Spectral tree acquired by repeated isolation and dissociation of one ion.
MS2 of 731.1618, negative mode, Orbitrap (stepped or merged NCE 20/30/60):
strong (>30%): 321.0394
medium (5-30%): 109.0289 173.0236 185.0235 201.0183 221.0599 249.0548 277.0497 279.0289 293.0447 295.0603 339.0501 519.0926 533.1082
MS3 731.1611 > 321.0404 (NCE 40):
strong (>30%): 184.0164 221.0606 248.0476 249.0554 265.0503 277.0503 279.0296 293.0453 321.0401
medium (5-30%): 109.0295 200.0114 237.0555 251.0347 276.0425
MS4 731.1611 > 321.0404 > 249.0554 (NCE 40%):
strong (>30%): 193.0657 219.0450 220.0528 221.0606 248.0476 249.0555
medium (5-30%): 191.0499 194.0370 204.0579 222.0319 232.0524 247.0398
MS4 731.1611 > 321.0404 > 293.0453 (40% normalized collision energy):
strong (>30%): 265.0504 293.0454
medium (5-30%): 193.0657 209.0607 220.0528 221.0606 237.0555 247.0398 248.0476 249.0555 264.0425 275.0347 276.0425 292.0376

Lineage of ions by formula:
C37H31O16- -(C19H22O10)-> C18H9O6- -(C2O3)-> C16H9O3-
C37H31O16- -(C19H22O10)-> C18H9O6- -(CO)-> C17H9O5-
adduct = [M-H]-
formula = C37H32O16
class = Phenylpropanoids and polyketides / 2-arylbenzofuran flavonoids
smiles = COC(=O)C(Cc1ccc(O)c(O)c1)OC(=O)C=Cc1ccc(O)c2c1C(C(=O)OC(Cc1ccc(O)c(O)c1)C(=O)O)C(c1ccc(O)c(O)c1)O2
name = 9'-Methyl lithospermate B
